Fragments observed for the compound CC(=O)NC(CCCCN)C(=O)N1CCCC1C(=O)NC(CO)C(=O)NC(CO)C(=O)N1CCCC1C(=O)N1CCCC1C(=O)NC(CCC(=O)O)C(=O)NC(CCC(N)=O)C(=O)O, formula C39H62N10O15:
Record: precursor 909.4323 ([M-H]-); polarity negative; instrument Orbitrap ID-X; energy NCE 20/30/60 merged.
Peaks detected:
+++ above 30% of base peak | 113.0716; 127.0508 [C5H7N2O2-]; 128.0349 [C5H6NO3-]; 153.0665; 170.0934; 256.0933 [C10H14N3O5-]; 468.2097 [C20H30N5O8-]; 909.4348 [C39H61N10O15-]
